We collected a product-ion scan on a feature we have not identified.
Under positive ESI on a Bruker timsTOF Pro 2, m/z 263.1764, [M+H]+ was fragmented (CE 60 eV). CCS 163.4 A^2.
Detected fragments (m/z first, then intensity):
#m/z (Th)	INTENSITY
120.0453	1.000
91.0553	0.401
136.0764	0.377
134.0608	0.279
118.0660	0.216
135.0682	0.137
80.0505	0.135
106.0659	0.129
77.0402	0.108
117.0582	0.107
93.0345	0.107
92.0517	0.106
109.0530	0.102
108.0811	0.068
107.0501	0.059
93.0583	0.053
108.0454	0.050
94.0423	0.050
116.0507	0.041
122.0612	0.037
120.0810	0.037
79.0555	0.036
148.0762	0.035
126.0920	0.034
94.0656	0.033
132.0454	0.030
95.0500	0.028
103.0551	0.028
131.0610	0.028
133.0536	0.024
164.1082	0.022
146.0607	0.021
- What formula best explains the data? C15H22N2O2
- Elucidated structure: CCOc1ccccc1N1CCN(C(=O)CC)CC1
